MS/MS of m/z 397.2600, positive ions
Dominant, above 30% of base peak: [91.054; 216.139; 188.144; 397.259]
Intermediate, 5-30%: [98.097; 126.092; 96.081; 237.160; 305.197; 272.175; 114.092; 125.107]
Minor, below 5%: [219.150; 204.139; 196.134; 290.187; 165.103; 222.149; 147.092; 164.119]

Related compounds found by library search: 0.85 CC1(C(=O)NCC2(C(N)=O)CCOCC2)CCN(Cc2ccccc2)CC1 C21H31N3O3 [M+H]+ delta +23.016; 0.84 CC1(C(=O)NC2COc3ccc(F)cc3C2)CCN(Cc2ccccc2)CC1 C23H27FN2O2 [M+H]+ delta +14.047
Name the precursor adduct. [M+H]+
Suggest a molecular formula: C23H32N4O2
Proposed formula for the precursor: C23H33N4O2+
Peak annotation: 305.197 C16H25N4O2+, 237.160 C13H21N2O2+, 216.139 C14H18NO+, 188.144 C13H18N+, 126.092 C7H12NO+, 98.097 C6H12N+, 96.081 C6H10N+, 91.054 C7H7+
Do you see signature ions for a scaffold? 91.054 = benzyl/tropylium
Which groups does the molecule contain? amide; alcohol; tertiary amine; benzene ring; piperidine; pyrazole
What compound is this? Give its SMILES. CC1(C(=O)NC2CC(Cn3cccn3)CC2O)CCN(Cc2ccccc2)CC1
Proper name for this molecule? rac-1-benzyl-N-[(1R,2R)-2-hydroxy-4-[(1H-pyrazol-1-yl)methyl]cyclopentyl]-4-methylpiperidine-4-carboxamide
Instrument: Bruker timsTOF Pro 2
CE: 40 eV
Collision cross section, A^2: 202.0
